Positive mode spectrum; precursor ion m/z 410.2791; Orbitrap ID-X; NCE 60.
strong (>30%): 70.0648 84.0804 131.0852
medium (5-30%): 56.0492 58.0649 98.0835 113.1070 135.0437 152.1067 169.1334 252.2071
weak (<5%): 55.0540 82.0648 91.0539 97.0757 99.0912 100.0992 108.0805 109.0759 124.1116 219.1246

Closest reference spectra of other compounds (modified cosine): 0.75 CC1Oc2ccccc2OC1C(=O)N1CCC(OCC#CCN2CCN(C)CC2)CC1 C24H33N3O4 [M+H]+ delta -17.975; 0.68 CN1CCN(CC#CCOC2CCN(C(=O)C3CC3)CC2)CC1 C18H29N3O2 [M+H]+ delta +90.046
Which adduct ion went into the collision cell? [M+H]+
Which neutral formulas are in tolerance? C18H32FN9O (+1.1 ppm), C25H35N3O2 (-2.7 ppm), C16H37FN7O2P (-3.0 ppm), C17H36FN5O5 (+4.3 ppm), C18H35N9S (-4.4 ppm); 18 CHNOPSFCl formulas within 5 ppm
Deduce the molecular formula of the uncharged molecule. C25H35N3O2
Which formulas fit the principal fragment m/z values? 131.0852 C10H11+; 84.0804 C5H10N+; 70.0648 C4H8N+
In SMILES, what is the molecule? CN1CCN(CC#CCOC2CCN(C(=O)C3CCCc4ccccc43)CC2)CC1
